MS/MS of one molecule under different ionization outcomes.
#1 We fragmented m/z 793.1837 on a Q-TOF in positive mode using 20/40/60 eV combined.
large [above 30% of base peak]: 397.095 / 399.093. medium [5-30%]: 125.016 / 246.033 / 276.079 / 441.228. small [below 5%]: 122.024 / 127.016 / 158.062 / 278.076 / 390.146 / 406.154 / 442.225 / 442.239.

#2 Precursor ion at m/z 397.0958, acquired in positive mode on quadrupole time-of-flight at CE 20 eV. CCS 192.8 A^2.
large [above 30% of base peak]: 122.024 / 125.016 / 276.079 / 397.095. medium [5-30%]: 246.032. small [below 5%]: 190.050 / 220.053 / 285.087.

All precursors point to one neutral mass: 396.0882 from 793.1837 as [2M+H]+, 396.0885 from 397.0958 as [M+H]+.
{"formula": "C21H17ClN2O4", "fragments": "from the [M+H]+ precursor, 246.032 C13H9ClNO2+, 220.053 C12H11ClNO+, 125.016 C7H6Cl+, 122.024 C6H4NO2+", "smiles": "O=C(Nc1cccc2c1OCCO2)c1ccc(=O)n(Cc2ccccc2Cl)c1", "name": "1-[(2-chlorophenyl)methyl]-N-(2,3-dihydro-1,4-benzodioxin-5-yl)-6-oxo-1,6-dihydropyridine-3-carboxamide"}
